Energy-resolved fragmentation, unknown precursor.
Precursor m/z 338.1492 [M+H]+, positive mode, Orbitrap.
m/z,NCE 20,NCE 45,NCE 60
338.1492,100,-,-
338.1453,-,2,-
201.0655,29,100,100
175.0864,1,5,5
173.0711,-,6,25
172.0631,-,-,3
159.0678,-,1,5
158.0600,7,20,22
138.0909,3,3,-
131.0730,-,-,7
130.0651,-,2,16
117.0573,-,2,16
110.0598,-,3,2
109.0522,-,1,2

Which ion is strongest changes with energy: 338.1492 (C19H20N3O3+) at the low end, 201.0655 (C11H9N2O2+) at the high end.
{"fragments": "201.0655 C11H9N2O2+, 173.0711 C10H9N2O+, 158.0600 C10H8NO+, 130.0651 C9H8N+, 117.0573 C8H7N+", "formula": "C19H19N3O3", "smiles": "CCOc1ccccc1NC(=O)NCc1ccc(-c2ccco2)nc1"}
